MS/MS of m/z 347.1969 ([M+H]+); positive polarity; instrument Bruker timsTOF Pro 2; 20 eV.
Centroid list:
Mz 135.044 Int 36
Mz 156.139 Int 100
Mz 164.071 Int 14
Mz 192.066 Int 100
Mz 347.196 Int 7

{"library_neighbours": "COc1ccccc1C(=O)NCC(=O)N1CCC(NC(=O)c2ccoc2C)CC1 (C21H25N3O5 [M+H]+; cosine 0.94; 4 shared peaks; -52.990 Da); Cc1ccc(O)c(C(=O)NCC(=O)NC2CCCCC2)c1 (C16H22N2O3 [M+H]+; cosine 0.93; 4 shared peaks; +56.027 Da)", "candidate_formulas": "C19H26N2O4 (+1.1 ppm), C13H27N6O3P (+4.0 ppm), C20H27FN2S (+5.0 ppm); 38 CHNOPSFCl formulas within 10 ppm", "formula": "C19H26N2O4", "diagnostic_ions": "135.044 = methylenedioxybenzyl or methoxybenzoyl", "smiles": "COc1ccccc1C(=O)NCC(=O)N1CCOC2(CCCCC2)C1", "name": "2-methoxy-N-(2-{1-oxa-4-azaspiro[5.5]undecan-4-yl}-2-oxoethyl)benzamide"}
